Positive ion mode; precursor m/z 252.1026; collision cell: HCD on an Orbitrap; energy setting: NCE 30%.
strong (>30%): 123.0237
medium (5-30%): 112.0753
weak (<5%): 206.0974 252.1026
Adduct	[M+H]+
Formula	C13H14FNO3
Rdbe	7
Smiles	Fc1ccc(C(=O)N2CCC(C(=O)O)CC2)cc1
